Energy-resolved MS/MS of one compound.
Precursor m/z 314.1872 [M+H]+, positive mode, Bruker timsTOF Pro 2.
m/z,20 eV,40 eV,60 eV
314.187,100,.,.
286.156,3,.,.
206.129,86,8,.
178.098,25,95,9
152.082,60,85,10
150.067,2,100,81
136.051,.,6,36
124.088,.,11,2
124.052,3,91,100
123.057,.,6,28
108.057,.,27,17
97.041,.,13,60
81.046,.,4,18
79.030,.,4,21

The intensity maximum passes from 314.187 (C18H24N3O2+) at low energy to 124.052 (C5H6N3O+) at high energy.
FRAGMENTS	206.129 C11H16N3O+; 178.098 C9H12N3O+; 152.082 C7H10N3O+; 150.067 C7H8N3O+; 136.051 C6H6N3O+; 124.088 C6H10N3+; 124.052 C5H6N3O+; 123.057 C6H7N2O+
FORMULA	C18H23N3O2
NAME	2-ethoxy-3-[4-(4-methylphenoxy)piperidin-1-yl]pyrazine
SMILES	CCOc1nccnc1N1CCC(Oc2ccc(C)cc2)CC1
